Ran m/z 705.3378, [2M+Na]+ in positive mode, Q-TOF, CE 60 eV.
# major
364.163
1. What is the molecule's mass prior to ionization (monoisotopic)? 341.1739
2. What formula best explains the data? C19H23N3O3
3. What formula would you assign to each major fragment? 364.163 C19H23N3NaO3+
